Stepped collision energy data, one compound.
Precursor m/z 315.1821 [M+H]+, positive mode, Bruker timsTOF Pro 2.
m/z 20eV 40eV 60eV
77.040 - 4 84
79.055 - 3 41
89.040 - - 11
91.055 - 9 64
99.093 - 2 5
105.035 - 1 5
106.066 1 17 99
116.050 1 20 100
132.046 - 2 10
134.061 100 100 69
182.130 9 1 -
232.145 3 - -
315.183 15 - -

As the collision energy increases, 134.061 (C8H8NO+) gives way to 116.050 (C8H6N+) as the dominant ion.
FORMULA: C17H22N4O2
SMILES: CNc1ccccc1C(=O)N1CCN(Cc2cc(C)on2)CC1
